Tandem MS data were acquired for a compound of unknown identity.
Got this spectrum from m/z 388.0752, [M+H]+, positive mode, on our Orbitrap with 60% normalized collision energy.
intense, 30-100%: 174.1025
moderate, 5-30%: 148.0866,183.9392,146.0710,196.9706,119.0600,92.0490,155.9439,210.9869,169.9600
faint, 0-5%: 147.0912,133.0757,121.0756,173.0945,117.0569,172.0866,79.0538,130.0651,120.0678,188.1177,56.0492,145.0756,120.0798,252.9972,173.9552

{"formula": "C17H18BrN5O", "smiles": "CN(C(=O)c1cncc(Br)c1)C1CN(c2cc3c(nn2)CCC3)C1"}
